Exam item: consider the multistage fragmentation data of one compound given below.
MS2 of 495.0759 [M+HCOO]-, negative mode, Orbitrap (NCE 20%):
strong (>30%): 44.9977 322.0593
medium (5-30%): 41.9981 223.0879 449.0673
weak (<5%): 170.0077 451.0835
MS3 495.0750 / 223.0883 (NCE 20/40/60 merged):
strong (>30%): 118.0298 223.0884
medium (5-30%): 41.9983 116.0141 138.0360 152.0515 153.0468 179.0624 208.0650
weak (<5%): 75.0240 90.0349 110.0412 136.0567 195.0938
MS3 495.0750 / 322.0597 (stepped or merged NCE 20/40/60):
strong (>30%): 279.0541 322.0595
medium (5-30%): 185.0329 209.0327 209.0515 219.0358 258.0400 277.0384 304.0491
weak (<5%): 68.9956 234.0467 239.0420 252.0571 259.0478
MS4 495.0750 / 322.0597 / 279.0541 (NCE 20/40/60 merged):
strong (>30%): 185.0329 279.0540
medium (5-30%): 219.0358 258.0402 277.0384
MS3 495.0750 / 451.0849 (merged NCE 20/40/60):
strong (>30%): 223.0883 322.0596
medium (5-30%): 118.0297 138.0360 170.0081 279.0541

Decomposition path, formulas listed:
C21H15F4N4O4S-, minus CO2 gives C20H15F4N4O2S-
1. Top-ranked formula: C20H14F4N4O2S
2. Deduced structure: CC1(C)C(=O)N(c2ccc(C#N)c(C(F)(F)F)c2)C(=S)N1c1ccc(C(N)=O)c(F)c1
3. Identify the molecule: N-desmethyl enzalutamide
